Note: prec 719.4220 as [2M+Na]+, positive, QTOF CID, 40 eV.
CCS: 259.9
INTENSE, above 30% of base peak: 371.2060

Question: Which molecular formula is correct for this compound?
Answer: C18H28N4O3
